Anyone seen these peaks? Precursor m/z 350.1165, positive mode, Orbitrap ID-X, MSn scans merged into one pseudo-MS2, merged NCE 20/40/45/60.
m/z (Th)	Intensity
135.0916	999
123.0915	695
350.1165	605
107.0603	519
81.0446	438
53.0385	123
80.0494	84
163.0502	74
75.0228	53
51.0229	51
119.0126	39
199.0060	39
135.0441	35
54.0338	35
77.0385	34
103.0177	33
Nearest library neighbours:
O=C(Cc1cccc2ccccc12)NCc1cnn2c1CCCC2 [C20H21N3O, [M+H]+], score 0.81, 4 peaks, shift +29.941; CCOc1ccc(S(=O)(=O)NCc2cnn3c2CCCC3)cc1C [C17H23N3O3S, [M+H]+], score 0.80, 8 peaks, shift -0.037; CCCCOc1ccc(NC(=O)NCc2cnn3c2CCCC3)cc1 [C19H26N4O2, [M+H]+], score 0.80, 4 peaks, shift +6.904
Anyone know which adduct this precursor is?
[M+H]+
Candidate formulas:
C16H19N3O4S (-1.2 ppm), C11H19F4N3O3S (+2.6 ppm), C9H22ClFN5O4P (+2.9 ppm), C8H18ClF2N7O4 (+4.4 ppm); 43 CHNOPSFCl formulas within 5 ppm
What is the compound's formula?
C16H19N3O4S
Write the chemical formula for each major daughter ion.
135.0916 C8H11N2+, 123.0915 C7H11N2+, 107.0603 C6H7N2+
Which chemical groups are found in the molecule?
ester, methoxy, sulfonamide, benzene ring, pyrazole
Compound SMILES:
COC(=O)c1ccc(S(=O)(=O)NCc2cnn3c2CCCC3)cc1
